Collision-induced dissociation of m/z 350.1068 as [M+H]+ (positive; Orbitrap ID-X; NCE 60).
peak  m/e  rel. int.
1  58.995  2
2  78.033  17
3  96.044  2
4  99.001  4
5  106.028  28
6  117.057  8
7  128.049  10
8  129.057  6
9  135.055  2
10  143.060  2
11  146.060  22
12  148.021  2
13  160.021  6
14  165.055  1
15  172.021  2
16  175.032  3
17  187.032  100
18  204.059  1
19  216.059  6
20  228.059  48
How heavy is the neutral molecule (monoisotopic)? 349.0997. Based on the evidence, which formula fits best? C18H15N5OS. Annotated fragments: 228.059 C12H10N3S+, 216.059 C11H10N3S+, 106.028 C6H4NO+, 78.033 C5H4N+. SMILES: Cc1nn2c(CNC(=O)c3cccnc3)c(-c3ccccc3)nc2s1. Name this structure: N-({2-METHYL-6-PHENYLIMIDAZO[2,1-B][1,3,4]THIADIAZOL-5-YL}METHYL)PYRIDINE-3-CARBOXAMIDE.
